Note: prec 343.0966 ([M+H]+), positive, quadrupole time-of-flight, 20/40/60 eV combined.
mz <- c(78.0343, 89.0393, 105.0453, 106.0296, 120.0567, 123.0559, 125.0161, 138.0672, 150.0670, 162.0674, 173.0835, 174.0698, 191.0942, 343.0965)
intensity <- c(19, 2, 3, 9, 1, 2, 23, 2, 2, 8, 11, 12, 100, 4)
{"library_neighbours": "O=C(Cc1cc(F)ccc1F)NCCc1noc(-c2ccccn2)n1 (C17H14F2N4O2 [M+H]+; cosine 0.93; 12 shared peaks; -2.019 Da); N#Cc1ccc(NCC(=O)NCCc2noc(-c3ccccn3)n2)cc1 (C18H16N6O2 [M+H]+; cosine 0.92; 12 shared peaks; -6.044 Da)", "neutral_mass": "342.0884", "candidate_formulas": "C11H19FN2O7S (-1.1 ppm), C13H24FO3PS2 (+1.4 ppm), C17H15ClN4O2 (+2.8 ppm), C10H11F5N6O2 (+8.6 ppm); 101 CHNOPSFCl formulas within 10 ppm", "formula": "C17H15ClN4O2", "fragments": "125.0161 C7H6Cl+, 78.0343 C5H4N+", "diagnostic_ions": "125.0161 = chlorobenzyl", "groups": "amide; benzene ring; pyridine; aryl chloride", "smiles": "O=C(Cc1ccccc1Cl)NCCc1noc(-c2ccccn2)n1"}
